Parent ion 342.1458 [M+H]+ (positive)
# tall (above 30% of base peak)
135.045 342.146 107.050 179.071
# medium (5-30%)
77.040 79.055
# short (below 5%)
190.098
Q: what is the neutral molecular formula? C18H19N3O4. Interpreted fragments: 135.045 C8H7O2+, 107.050 C7H7O+, 77.040 C6H5+. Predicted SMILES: Cc1occc1-c1cc(NC(=O)c2ccoc2C2CC2)n(CCO)n1. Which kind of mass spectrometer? Bruker timsTOF Pro 2. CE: stepped 20/40/60 eV. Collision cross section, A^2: 181.9.
